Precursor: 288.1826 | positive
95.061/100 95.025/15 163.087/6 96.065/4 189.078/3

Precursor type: [M+H]+
Calc. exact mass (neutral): 287.1746
Molecular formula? C15H21N5O
Main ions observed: 163.087 C9H11N2O+; 95.061 C5H7N2+; 95.025 C4H3N2O+
Deduced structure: CN(Cc1nccn1C)C(=O)c1ccn(C2CCCC2)n1
MS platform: Bruker timsTOF Pro 2
Which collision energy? 40 eV
Collision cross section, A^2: 172.8
